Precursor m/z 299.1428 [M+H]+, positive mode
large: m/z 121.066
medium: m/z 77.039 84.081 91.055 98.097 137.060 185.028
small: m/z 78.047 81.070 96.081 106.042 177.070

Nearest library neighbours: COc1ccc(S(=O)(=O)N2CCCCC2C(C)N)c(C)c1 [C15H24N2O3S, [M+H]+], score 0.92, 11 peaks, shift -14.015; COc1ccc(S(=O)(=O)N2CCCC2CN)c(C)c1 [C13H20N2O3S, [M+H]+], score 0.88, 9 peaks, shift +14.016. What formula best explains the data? C14H22N2O3S. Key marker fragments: 84.081 = tetrahydropyridinium (piperidine type), 77.039 = phenyl. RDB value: 5. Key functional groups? methoxy, secondary amine, sulfonamide, benzene ring, piperidine. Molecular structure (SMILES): COc1ccc(S(=O)(=O)NCC2CCCCN2)c(C)c1. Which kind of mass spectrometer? Bruker timsTOF Pro 2. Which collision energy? 40 eV. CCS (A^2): 170.5.
